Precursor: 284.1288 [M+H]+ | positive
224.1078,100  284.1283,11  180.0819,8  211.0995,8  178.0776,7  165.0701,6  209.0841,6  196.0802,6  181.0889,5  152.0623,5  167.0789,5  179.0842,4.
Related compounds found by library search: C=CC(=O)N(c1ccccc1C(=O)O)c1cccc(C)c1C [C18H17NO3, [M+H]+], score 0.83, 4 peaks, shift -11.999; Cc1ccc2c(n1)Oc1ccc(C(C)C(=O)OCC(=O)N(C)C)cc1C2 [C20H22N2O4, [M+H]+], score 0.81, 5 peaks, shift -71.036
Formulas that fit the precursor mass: C10H23ClN3O2P (-0.4 ppm), C17H17NO3 (+2.4 ppm), C12H18ClN5O (+5.4 ppm); 24 CHNOPSFCl formulas within 10 ppm
Top-ranked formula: C17H17NO3
Suggested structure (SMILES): COCC(=O)Nc1cccc(-c2ccc3c(c2)CCO3)c1
MS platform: Bruker timsTOF Pro 2
Collision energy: 20/40/60 eV combined
Collision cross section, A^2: 174.4
